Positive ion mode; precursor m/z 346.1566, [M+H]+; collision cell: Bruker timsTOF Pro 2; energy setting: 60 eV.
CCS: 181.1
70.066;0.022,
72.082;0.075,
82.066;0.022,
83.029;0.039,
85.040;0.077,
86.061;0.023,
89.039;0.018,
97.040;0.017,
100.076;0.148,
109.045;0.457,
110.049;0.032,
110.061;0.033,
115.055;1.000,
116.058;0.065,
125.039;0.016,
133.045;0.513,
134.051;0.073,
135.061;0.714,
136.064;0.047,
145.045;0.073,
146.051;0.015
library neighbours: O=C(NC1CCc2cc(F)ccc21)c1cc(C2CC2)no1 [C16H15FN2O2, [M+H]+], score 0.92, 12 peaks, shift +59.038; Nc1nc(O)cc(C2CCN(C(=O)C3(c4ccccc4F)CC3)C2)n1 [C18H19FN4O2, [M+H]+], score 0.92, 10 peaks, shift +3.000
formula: C18H20FN3O3
fragments: 135.061 C9H8F+; 133.045 C9H6F+; 115.055 C9H7+
diagnostic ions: 109.045 = fluorobenzyl; 100.076 = methylene-morpholinium
rdbe: 10
smiles: C1C(c2nnc(C)o2)OC(C)CN1C(=O)CC=Cc1ccc(F)cc1
